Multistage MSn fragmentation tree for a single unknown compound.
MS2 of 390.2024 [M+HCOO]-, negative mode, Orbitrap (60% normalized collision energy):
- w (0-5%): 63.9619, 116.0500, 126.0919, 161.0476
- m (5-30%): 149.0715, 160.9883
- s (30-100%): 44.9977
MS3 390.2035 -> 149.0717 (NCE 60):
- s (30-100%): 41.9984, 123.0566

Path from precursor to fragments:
C20H28N3O5- -(C12H19NO4)-> C8H9N2O-
What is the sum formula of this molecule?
C19H27N3O3
Structure, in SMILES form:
O=C(NC(C)CC(=O)N1CCOc2ncc(C)cc21)C1CCCCC1
